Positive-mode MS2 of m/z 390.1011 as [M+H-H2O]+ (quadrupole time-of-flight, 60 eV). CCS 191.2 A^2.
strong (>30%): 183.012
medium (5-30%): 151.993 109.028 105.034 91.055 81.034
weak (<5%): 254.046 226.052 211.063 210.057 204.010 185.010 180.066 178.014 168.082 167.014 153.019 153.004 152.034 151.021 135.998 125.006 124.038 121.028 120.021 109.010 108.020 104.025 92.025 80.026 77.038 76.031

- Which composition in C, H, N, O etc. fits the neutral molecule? C19H21NO7S
- SMILES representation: CCOc1cc(NC(=O)c2ccccc2S(C)(=O)=O)c(C(=O)O)cc1OCC
- Library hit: 4,5-diethoxy-2-(2-methanesulfonylbenzamido)benzoic acid
